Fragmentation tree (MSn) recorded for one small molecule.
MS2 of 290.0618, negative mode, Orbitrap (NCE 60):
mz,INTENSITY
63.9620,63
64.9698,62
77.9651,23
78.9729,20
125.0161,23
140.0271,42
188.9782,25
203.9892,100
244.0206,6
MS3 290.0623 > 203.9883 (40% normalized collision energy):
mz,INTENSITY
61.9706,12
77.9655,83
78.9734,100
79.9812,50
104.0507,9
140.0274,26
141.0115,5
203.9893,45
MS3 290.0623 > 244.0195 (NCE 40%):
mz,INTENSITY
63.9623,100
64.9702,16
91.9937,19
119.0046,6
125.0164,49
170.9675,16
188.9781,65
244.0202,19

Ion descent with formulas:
C12H17ClNO3S- -(C5H10O)-> C7H7ClNO2S-
C12H17ClNO3S- -(C2H6O)-> C10H11ClNO2S-
Adduct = [M-H]-
Formula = C12H18ClNO3S
Smiles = OCCC(CC)NS(=O)(=O)c1cccc(Cl)c1C
